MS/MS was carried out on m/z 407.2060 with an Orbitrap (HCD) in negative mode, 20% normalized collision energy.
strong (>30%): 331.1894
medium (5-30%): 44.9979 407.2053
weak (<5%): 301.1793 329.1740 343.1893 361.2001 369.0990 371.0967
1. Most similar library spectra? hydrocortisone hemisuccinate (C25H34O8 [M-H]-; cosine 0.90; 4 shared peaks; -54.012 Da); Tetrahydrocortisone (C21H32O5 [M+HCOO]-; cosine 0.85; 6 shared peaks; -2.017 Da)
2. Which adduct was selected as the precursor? [M+HCOO]-
3. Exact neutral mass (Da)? 362.2093
4. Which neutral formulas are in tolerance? C12H29F3N6OS (+0.6 ppm), C16H31ClN4O3 (-1.9 ppm), C21H30O5 (-4.2 ppm); 19 CHNOPSFCl formulas within 5 ppm
5. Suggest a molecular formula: C21H30O5
6. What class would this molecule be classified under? Steroids and steroid derivatives / Hydroxysteroids
7. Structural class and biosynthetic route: Terpenoids > Steroids > Pregnane steroids
8. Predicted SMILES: O=C(CO)C1(O)CCC2C3CCC4=CC(=O)CCC4(C)C3C(O)CC21C
9. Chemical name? hydrocortisone
